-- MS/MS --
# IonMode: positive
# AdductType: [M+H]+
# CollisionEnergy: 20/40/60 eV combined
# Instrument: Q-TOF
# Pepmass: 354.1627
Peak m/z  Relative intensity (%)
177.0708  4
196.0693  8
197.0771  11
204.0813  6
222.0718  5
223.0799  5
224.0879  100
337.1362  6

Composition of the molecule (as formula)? C20H20FN3O2. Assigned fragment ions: 337.1362 C20H18FN2O2+, 224.0879 C15H11FN+, 223.0799 C15H10FN+, 222.0718 C15H9FN+, 204.0813 C15H10N+. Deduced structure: O=C(N)CCNC(=O)CCc1c(-c2ccccc2)[nH]c2ccc(F)cc12. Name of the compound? N-(2-carbamoylethyl)-3-(5-fluoro-2-phenyl-1H-indol-3-yl)propanamide.
